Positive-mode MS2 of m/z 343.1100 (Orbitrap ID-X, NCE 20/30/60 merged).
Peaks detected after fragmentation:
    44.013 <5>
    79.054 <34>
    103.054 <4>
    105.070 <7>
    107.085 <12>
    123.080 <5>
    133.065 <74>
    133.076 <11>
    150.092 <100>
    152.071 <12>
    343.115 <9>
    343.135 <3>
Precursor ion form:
[M+H]+
PRECURSOR_FORMULA:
C18H19N2O3S+
Write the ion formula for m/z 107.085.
C8H11+
m/z 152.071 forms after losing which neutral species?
C10H9NOS
MolecularFormula:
C18H18N2O3S
Sum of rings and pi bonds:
11
What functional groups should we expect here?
amide, aniline nitrogen, benzene ring
Q: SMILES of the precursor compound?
CCc1ccc(C(=O)NC(=S)Nc2ccc3c(c2)OCCO3)cc1
Chemical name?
N-(2,3-dihydro-1,4-benzodioxin-6-ylcarbamothioyl)-4-ethylbenzamide
